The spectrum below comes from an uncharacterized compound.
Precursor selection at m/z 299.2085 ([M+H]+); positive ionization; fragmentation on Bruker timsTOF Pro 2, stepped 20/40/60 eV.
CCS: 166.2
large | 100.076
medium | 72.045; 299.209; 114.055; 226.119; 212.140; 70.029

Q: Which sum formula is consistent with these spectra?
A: C14H26N4O3
Q: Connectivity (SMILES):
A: CCN(CC)C(=O)N1CCN(C(=O)N2CCOCC2)CC1
